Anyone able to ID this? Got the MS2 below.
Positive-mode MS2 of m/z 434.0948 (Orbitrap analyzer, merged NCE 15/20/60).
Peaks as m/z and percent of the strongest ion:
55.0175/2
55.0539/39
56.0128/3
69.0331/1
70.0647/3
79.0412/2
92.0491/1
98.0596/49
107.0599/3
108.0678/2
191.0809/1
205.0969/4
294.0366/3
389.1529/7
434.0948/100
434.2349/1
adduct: [M+H]+
formula: C18H19N5O4S2
smiles: Cc1sc(-c2nnc(C(=O)N3CCCC3)o2)cc1S(=O)(=O)NCc1cccnc1
name: 2-METHYL-N-[(PYRIDIN-3-YL)METHYL]-5-[5-(PYRROLIDINE-1-CARBONYL)-1,3,4-OXADIAZOL-2-YL]THIOPHENE-3-SULFONAMIDE
